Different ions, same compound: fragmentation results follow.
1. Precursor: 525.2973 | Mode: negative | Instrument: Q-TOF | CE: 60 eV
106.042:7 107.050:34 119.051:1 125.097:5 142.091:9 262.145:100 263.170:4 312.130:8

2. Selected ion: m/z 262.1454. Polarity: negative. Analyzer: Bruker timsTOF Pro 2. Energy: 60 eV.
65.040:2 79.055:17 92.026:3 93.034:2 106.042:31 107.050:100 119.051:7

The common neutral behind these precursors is 263.1523 from 525.2973 as [2M-H]-; 263.1527 from 262.1454 as [M-H]-.
Q: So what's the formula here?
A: C15H21NO3
Q: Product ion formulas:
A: from the [2M-H]- precursor, 262.145 C15H20NO3-, 125.097 C8H13O-, 107.050 C7H7O-, 106.042 C7H6O-
Q: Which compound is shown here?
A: N-[2-(3-hydroxyphenyl)ethyl]-2-(oxan-4-yl)acetamide
Q: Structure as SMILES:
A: c1(CCNC(=O)CC2CCOCC2)cccc(O)c1
